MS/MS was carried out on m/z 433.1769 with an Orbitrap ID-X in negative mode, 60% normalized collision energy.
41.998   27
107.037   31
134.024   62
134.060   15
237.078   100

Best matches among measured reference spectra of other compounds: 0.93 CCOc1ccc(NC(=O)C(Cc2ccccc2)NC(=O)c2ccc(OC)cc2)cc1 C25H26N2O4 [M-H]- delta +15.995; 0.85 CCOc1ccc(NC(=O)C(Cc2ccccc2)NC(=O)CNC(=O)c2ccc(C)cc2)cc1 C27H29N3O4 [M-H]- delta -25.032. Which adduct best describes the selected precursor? [M+HCOO]-. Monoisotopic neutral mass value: 388.1787. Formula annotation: C24H24N2O3. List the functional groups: amide; methoxy; benzene ring. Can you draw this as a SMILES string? COc1ccc(NC(=O)C(Cc2ccccc2)NC(=O)c2ccc(C)cc2)cc1.
